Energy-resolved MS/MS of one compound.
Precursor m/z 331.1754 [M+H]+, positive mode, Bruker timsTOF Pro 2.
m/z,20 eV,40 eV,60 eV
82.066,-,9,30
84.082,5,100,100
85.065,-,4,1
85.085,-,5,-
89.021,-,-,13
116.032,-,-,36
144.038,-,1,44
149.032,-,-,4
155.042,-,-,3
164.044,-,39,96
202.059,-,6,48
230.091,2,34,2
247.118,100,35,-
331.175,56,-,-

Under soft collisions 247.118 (C10H14F3N4+) leads; under hard collisions 84.082 (C5H10N+) leads.
Fragments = 247.118 C10H14F3N4+; 230.091 C10H11F3N3+; 202.059 C8H7F3N3+; 164.044 C5H5F3N3+; 84.082 C5H10N+; 82.066 C5H8N+
Formula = C15H21F3N4O
Smiles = CC(C)CC(=O)N1CCC(Nc2ccc(C(F)(F)F)nn2)CC1
